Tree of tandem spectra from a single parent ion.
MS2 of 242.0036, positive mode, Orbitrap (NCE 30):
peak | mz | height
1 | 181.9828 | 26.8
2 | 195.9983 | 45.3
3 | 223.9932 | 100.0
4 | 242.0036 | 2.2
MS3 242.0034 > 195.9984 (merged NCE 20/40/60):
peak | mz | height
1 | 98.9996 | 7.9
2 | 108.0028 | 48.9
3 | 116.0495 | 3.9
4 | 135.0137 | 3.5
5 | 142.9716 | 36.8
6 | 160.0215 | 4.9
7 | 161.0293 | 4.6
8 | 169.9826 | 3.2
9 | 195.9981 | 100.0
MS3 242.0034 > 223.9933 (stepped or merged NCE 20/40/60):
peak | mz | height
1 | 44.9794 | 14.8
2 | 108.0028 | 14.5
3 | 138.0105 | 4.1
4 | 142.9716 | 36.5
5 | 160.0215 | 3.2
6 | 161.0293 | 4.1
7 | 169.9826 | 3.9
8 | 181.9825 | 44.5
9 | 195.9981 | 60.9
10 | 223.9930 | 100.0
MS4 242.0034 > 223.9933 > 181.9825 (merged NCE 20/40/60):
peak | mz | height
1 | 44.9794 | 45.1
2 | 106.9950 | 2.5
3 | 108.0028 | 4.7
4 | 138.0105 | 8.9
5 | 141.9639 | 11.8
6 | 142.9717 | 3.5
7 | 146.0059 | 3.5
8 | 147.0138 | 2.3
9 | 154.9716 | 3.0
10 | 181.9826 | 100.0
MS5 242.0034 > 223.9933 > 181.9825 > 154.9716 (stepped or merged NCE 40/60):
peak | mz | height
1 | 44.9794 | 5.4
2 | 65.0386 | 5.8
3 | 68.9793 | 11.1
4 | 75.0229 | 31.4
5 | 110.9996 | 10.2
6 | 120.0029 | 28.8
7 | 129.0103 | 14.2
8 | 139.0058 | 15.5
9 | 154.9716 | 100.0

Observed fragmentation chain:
C10H9ClNO2S+ -(CH2O2)-> C9H7ClNS+
C10H9ClNO2S+ -(H2O)-> C10H7ClNOS+ -(C2H2O)-> C8H5ClNS+ -(CHN)-> C7H4ClS+
Q: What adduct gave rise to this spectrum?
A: [M+H]+
Q: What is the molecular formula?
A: C10H8ClNO2S
Q: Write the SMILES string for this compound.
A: c1(CCC(=O)O)nc2cc(Cl)ccc2s1
